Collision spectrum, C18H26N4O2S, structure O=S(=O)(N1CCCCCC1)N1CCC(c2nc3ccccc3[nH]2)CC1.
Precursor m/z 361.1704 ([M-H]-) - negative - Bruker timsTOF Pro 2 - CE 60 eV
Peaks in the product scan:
strong (>30%): 78.9728 143.0607 156.0694 169.0775 171.0926 198.1040
medium (5-30%): 117.0456 177.0692
weak (<5%): 131.0622 162.0576 200.1179
CCS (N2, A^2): 196.0
